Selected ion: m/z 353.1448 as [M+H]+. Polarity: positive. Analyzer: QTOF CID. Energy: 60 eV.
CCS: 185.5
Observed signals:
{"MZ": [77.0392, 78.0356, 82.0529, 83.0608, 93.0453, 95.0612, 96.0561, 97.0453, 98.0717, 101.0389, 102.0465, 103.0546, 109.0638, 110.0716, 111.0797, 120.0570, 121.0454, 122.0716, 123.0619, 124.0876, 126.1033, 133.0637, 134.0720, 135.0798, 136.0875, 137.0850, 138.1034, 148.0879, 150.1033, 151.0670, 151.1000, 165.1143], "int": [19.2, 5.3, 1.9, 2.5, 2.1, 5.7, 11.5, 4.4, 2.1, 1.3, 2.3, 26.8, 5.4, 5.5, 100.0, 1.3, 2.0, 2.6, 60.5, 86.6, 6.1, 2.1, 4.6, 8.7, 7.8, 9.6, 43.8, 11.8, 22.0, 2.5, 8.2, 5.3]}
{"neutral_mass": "352.1369", "precursor_ion": "C16H22FN4O2S+", "fragments": "126.1033 C6H12N3+, 123.0619 C8H8F+, 110.0716 C5H8N3+, 103.0546 C8H7+, 96.0561 C4H6N3+", "formula": "C16H21FN4O2S", "rdbe": "8", "groups": "sulfonamide; benzene ring; aryl fluoride", "smiles": "CCc1nc2n(n1)CC(NS(=O)(=O)c1cc(C)c(F)c(C)c1)CC2"}
